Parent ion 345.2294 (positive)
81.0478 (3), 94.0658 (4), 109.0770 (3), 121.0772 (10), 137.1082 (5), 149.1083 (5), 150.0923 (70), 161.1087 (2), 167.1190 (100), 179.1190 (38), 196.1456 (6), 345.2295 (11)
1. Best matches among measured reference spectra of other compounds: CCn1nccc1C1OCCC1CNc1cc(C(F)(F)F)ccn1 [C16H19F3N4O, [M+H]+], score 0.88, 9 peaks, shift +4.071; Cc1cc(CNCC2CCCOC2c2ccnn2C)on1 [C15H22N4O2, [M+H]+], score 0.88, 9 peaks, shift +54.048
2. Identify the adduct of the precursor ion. [M+H]+
3. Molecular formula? C19H28N4O2
4. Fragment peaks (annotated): 179.1190 C10H15N2O+, 167.1190 C9H15N2O+, 150.0923 C9H12NO+
5. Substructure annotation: amide; pyrazole
6. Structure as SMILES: CCn1nccc1C1OCCC1CNC(=O)c1cc(CC(C)C)c[nH]1
7. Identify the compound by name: N-{[(2R,3S)-2-(1-ethyl-1H-pyrazol-5-yl)oxolan-3-yl]methyl}-4-(2-methylpropyl)-1H-pyrrole-2-carboxamide
8. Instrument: Bruker timsTOF Pro 2
9. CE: stepped 20/40/60 eV
10. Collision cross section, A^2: 189.0
